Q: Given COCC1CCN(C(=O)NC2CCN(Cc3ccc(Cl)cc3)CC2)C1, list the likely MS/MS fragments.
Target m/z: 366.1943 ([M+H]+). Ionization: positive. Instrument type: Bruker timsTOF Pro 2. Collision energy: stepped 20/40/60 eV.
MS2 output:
366.1947 | 42 [C19H29ClN3O2+]
251.0953 | 56 [C13H16ClN2O+]
208.0893 | 5 [C12H15ClN+]
142.0866 | 4 [C7H12NO2+]
125.0154 | 100 [C7H6Cl+]
116.1072 | 19 [C6H14NO+]
89.0390 | 3 [C7H5+]
84.0814 | 2 [C5H10N+]
